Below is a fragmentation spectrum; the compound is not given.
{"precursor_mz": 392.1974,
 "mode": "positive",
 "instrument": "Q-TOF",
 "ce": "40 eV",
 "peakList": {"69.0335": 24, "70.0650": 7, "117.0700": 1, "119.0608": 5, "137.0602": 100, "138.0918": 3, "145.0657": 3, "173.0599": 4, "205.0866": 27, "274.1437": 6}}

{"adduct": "[M+H]+", "formula": "C23H25N3O3", "smiles": "COc1cc(CN2CCCC2c2nc3ccccc3[nH]2)ccc1OC(=O)C1CC1"}
